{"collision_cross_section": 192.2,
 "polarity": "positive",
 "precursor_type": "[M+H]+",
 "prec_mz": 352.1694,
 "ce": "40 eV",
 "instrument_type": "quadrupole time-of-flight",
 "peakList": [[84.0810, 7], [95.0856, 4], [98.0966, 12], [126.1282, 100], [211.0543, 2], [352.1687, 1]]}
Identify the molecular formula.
C17H25N3O3S
Identity:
1-[2-(2-ethylpiperidin-1-yl)acetyl]-2,3-dihydro-1H-indole-5-sulfonamide
Putative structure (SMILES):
CCC1CCCCN1CC(=O)N1CCc2cc(S(N)(=O)=O)ccc21
